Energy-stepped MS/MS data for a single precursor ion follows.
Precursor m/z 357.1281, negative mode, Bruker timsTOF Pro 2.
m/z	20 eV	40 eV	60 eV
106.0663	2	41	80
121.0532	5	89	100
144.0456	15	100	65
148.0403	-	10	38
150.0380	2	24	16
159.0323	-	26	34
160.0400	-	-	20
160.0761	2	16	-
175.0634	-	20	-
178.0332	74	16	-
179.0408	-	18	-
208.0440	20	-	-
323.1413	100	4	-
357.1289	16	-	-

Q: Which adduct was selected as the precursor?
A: [M-H]-
Q: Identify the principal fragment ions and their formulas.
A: 208.0440 C10H10NO2S-, 179.0408 C9H9NOS-, 178.0332 C9H8NOS-, 160.0761 C10H10NO-, 160.0400 C9H6NO2-, 150.0380 C8H8NS-, 148.0403 C8H6NO2-, 144.0456 C9H6NO-
Q: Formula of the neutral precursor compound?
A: C19H22N2O3S
Q: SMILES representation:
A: COc1ccc(C)cc1NC(=O)CSCC(=O)Nc1ccc(C)cc1
